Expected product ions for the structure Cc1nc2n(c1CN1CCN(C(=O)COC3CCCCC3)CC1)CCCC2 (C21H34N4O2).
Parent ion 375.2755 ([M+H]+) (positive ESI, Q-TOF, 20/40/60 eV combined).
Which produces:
big peaks, > 30 % | 375.2759 [C21H35N4O2+],149.1081 [C9H13N2+],137.1080 [C8H13N2+]
mid-size peaks, 5–30 % | 293.1977 [C15H25N4O2+],157.0981 [C7H13N2O2+],99.0919 [C5H11N2+]
small peaks, ≤ 5 % | 109.0764 [C6H9N2+],96.0683 [C5H8N2+],95.0605 [C5H7N2+]
